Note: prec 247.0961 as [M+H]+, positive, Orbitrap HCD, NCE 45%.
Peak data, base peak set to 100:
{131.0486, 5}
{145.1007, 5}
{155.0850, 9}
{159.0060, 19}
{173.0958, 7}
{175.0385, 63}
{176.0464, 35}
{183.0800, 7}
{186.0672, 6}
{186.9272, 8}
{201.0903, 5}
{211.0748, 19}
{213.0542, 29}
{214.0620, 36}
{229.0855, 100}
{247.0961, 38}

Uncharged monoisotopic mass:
246.0892
What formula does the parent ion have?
C14H15O4+
List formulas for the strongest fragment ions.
229.0855 C14H13O3+, 214.0620 C13H10O3+, 213.0542 C13H9O3+, 211.0748 C14H11O2+, 183.0800 C13H11O+, 176.0464 C10H8O3+, 175.0385 C10H7O3+, 173.0958 C12H13O+
m/z 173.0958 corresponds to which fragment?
C12H13O+
Name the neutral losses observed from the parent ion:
H2O (water) to 229.0855; H4O2 (two waters) to 211.0748
Formula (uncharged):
C14H14O4
How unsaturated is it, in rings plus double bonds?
8
State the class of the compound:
Coumarins and derivatives / Pyranocoumarins
Which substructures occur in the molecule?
alcohol, benzene ring
Proposed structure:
CC1(C)Oc2cc3oc(=O)ccc3cc2CC1O
Record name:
Decursinol, (-)-
